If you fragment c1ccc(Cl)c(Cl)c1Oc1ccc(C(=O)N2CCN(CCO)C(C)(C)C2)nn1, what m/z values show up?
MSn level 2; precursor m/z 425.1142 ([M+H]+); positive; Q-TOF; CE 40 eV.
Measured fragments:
88.076|37 "C4H10NO+"
114.056|101 "C5H8NO2+"
160.957|32 "C6H3Cl2O+"
238.973|36
265.989|73 "C11H6Cl2N3O+"
266.979|166
283.004|86
293.024|60
310.015|671 "C13H10Cl2N3O2+"
336.031|97 "C15H12Cl2N3O2+"
338.046|167 "C15H14Cl2N3O2+"
354.041|999 "C15H14Cl2N3O3+"
364.062|516 "C17H16Cl2N3O2+"
407.105|80 "C19H21Cl2N4O2+"
Collision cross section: 193.3
